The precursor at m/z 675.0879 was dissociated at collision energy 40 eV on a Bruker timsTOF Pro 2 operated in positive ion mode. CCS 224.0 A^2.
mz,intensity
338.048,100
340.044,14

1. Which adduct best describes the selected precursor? [2M+H]+
2. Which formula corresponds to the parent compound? C13H12ClN5O2S
3. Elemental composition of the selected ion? C26H25Cl2N10O4S2+
